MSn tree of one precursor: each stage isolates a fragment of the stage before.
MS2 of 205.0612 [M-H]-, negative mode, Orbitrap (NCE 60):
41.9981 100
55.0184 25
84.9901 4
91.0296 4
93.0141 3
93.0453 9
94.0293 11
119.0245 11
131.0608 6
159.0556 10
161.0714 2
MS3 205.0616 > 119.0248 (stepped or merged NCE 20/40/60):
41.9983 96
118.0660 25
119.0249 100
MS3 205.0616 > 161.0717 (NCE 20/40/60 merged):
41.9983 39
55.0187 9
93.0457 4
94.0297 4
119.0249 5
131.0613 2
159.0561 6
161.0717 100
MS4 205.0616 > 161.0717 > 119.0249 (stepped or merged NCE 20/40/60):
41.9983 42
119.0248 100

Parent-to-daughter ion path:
C10H9N2O3- -(C4H6O2)-> C6H3N2O-
C10H9N2O3- -(CO2)-> C9H9N2O- -(C3H6)-> C6H3N2O-
Assigned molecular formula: C10H10N2O3
Report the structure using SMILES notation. CC1(C(=O)O)CC(=O)N=C2C=CC=CN21
